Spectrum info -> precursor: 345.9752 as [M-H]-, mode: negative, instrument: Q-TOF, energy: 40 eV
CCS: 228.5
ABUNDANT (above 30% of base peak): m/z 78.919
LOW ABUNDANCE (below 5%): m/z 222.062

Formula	C12H14BrNO4S
Smiles	Cc1ccc(S(=O)(=O)NC2(CC(=O)O)CC2)c(Br)c1
Name	2-[1-(2-bromo-4-methylbenzenesulfonamido)cyclopropyl]acetic acid
